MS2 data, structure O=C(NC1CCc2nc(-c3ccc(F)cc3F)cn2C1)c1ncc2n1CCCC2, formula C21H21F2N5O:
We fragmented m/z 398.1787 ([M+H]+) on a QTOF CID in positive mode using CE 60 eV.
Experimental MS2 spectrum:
123.0927,16;154.0472,7;
193.0579,25 = C10H7F2N2+;194.0656,28 = C10H8F2N2+;
207.0734,7 = C11H9F2N2+;231.0737,7 = C13H9F2N2+;
233.0893,42 = C13H11F2N2+;276.0950,100 = C14H12F2N3O+
